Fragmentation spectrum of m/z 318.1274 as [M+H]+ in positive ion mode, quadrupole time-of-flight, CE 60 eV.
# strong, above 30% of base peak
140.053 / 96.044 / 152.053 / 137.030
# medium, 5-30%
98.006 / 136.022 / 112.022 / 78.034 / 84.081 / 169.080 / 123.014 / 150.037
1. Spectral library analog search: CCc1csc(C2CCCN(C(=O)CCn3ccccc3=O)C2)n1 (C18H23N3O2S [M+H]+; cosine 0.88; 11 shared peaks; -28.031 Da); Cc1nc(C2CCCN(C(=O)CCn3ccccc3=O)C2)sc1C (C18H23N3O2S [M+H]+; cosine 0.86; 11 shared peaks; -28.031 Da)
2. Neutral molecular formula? C16H19N3O2S
3. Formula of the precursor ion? C16H20N3O2S+
4. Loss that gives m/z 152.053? C8H10N2O2
5. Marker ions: 84.081 = tetrahydropyridinium (piperidine type)
6. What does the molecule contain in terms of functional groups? amide; pyridine; piperidine; thiazole
7. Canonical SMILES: O=C(CCn1ccccc1=O)N1CCCC(c2nccs2)C1
8. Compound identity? 1-{3-oxo-3-[3-(1,3-thiazol-2-yl)piperidin-1-yl]propyl}-1,2-dihydropyridin-2-one
